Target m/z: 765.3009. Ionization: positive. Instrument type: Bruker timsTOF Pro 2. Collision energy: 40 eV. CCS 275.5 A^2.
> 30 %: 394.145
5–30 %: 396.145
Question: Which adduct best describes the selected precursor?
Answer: [2M+Na]+
Question: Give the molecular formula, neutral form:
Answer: C21H25NO3S
